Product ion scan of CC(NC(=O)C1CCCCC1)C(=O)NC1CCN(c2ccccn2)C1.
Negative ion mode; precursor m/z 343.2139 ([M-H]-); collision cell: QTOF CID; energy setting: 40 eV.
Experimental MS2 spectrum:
big peaks (>30%): 233.1406. mid-size peaks (5-30%): 162.1049, 127.0874, 126.0931, 87.0569. small peaks (<5%): 343.2109, 197.1314, 107.0614.
CCS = 194.5
